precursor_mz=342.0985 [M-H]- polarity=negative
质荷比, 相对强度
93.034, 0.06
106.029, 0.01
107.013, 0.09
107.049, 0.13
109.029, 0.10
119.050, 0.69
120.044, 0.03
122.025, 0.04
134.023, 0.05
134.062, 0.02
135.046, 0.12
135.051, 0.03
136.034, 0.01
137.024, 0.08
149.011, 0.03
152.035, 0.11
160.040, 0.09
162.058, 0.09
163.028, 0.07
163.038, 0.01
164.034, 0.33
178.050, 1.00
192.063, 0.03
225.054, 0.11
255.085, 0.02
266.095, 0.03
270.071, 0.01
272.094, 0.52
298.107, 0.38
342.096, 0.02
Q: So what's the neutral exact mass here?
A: 343.1056
Q: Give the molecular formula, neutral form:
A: C18H17NO6
Q: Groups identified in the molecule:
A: carboxylic acid; amide; phenol; benzene ring
Q: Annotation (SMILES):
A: O=C(NC(Cc1ccc(O)cc1)C(=O)O)c1ccc2c(c1)OCCO2
Q: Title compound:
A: 2-[(2,3-dihydro-1,4-benzodioxin-6-yl)formamido]-3-(4-hydroxyphenyl)propanoic acid
Q: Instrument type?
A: Bruker timsTOF Pro 2
Q: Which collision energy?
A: 40 eV
Q: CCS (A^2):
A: 200.7
